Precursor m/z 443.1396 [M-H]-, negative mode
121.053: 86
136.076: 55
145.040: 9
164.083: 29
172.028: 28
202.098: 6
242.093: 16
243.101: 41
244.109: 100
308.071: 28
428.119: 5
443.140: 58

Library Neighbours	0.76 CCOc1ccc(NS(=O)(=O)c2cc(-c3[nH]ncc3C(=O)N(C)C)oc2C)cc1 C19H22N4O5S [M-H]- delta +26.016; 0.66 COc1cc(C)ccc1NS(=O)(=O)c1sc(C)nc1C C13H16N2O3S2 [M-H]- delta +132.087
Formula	C21H24N4O5S
Name	N-(4-METHOXY-2-METHYLPHENYL)-2-METHYL-5-[4-(PYRROLIDINE-1-CARBONYL)-1H-PYRAZOL-5-YL]FURAN-3-SULFONAMIDE
Smiles	c1(NS(=O)(=O)c2cc(-c3[nH]ncc3C(=O)N3CCCC3)oc2C)ccc(OC)cc1C
Instrument	Orbitrap ID-X
Collision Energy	NCE 20/45/60 merged
